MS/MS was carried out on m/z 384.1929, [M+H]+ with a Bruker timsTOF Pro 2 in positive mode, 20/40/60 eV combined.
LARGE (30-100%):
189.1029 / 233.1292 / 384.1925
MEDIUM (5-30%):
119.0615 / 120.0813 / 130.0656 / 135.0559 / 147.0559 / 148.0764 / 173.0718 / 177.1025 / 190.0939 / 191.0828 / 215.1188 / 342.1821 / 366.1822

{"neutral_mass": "383.1845", "formula": "C21H25N3O4", "smiles": "n1(CC(O)COc2ccc(NC(C)=O)cc2)c(=O)n(CCC)c2ccccc21", "name": "N-{4-[2-hydroxy-3-(2-oxo-3-propyl-2,3-dihydro-1H-1,3-benzodiazol-1-yl)propoxy]phenyl}acetamide"}
